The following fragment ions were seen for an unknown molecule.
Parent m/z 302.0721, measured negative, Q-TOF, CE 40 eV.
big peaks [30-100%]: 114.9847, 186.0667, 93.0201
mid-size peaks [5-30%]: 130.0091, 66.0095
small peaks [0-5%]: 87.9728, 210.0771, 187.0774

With [M-H]- as the ion type, we get M = 302.0721 + 1.0073 = 303.0794.
Mass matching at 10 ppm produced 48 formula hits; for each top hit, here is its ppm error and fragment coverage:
C13H13N5O2S +1.3 ppm, 100%
C10H14FN5O3S -2.5 ppm, 100%
C11H15FN3O4P +3.2 ppm, 100%
C8H19FN3O4PS -8.0 ppm, 100%
Fragment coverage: C13H13N5O2S equals C10H14FN5O3S. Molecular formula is C13H13N5O2S (+1.3 ppm, RDBE 10).
Explained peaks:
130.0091 C3H4N3OS-, loss of C10H8N2O
66.0095 C2N3-, loss of C11H12N2O2S
Putative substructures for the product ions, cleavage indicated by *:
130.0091 *n1cnnc1S(C)=O
66.0095 *c1nncn1*
The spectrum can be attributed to 5-[(3-methanesulfinyl-4H-1,2,4-triazol-4-yl)methyl]-3-(3-methylphenyl)-1,2,4-oxadiazole, C13H13N5O2S, Cc1cccc(-c2noc(Cn3cnnc3S(C)=O)n2)c1.
